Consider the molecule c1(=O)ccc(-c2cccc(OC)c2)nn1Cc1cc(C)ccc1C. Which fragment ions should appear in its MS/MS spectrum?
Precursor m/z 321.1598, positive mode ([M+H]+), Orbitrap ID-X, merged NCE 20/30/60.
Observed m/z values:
91.054|11 (C7H7+)
117.069|3 (C9H9+)
119.085|100 (C9H11+)
215.081|6 (C12H11N2O2+)
321.160|11 (C20H21N2O2+)
